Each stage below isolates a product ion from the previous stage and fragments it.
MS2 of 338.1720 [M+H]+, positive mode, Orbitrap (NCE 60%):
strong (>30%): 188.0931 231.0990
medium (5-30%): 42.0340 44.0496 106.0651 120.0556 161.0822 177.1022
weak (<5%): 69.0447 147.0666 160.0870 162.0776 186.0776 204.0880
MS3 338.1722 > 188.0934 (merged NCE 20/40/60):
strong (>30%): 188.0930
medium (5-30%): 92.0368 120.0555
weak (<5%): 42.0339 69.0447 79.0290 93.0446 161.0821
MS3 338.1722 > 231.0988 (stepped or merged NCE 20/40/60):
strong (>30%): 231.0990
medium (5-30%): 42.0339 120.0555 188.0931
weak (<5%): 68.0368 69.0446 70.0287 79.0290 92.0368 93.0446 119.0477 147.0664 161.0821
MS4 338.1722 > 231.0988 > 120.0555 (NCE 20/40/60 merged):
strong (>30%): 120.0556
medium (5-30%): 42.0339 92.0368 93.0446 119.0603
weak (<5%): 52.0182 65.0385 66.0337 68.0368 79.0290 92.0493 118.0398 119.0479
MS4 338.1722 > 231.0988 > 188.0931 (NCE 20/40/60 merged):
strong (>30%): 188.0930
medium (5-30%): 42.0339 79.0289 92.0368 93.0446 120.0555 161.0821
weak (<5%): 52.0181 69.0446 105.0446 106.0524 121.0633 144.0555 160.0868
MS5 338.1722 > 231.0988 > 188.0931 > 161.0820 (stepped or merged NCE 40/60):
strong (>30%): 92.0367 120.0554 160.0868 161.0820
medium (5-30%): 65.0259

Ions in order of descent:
C17H20N7O+ -(C8H10N2O)-> C9H10N5+
C17H20N7O+ -(C7H9N)-> C10H11N6O+ -(C4H5N3O)-> C6H6N3+
C17H20N7O+ -(C7H9N)-> C10H11N6O+ -(CHNO)-> C9H10N5+ -(CHN)-> C8H9N4+
Question: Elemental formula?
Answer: C17H19N7O
Question: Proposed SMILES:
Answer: N(CCNC(=O)Nc1ccc(C)cc1)c1ccc(-n2cccn2)nn1
